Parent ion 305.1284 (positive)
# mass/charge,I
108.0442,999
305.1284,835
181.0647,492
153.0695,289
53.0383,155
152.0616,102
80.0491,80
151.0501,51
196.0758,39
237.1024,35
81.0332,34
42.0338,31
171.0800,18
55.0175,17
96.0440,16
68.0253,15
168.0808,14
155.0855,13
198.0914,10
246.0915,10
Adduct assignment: [M+H]+. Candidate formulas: C19H16N2O2 (-0.2 ppm), C12H21F4O2P (-1.3 ppm), C12H16N8S (-2.4 ppm), C14H19F3N2S (-3.2 ppm); 22 CHNOPSFCl formulas within 5 ppm. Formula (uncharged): C19H16N2O2. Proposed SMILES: c1cccc(-c2ccc(C(=O)NN=C(C)c3ccco3)cc2)c1. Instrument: Orbitrap ID-X. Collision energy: NCE 20/30/60 merged.
